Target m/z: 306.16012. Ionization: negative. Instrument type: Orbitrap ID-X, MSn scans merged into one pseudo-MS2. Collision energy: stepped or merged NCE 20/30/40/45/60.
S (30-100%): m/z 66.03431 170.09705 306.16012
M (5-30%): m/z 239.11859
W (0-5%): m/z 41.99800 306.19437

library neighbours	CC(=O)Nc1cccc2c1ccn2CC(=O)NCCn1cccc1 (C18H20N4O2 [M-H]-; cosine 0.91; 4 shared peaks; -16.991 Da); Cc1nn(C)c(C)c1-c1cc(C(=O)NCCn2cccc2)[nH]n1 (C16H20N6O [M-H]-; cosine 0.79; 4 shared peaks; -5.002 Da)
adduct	[M-H]-
formula	C19H21N3O
fragments	239.11859 C15H15N2O-, 170.09705 C12H12N-, 66.03431 C4H4N-
smiles	CC(C)c1cc(C(=O)NCCn2cccc2)c2ccccc2n1
